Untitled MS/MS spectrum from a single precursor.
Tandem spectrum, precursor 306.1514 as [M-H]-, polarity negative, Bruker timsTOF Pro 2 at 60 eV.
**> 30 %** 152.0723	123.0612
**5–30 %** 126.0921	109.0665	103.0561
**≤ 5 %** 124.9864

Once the [M-H]- adduct is accounted for, M = 306.1514 + 1.0073 = 307.1587 Da.
Got 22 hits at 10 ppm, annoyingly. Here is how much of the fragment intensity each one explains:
C17H22FNO3 +1.0 ppm, 99%
C10H22FN7OS -1.2 ppm, 100%
C14H23F2NO4 -2.7 ppm, 99%
C17H22FNO3 or C10H22FN7OS? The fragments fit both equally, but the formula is C17H22FNO3 (+1.0 ppm, RDBE 7).
Formulas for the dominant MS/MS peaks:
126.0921 C7H12NO-, loss of C10H9FO2
123.0612 C8H8F-, loss of C9H13NO3
Cleaved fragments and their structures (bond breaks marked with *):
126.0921 *NC(=O)C1CCCC(*)C1
123.0612 *Cc1ccc(F)cc1C
Pretty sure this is C1CC(C(=O)O)CC(C(=O)NCCc2ccc(F)cc2C)C1 - formula checks out as C17H22FNO3.
